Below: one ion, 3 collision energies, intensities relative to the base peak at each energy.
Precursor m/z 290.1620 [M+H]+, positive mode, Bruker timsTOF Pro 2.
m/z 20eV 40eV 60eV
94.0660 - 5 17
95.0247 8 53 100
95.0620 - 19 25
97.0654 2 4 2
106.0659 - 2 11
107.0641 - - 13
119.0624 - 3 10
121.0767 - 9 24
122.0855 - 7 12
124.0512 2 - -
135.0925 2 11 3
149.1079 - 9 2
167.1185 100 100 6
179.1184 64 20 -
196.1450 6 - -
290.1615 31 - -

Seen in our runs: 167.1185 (C9H15N2O+) tops the low-energy scan, 95.0247 (C4H3N2O+) tops the high-energy scan.
fragments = 179.1184 C10H15N2O+, 167.1185 C9H15N2O+, 135.0925 C8H11N2+, 122.0855 C7H10N2+, 121.0767 C7H9N2+, 119.0624 C7H7N2+, 106.0659 C7H8N+, 95.0620 C5H7N2+
formula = C14H19N5O2
smiles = [nH]1cc(C(=O)NCC2CCCOC2c2ccnn2C)cn1
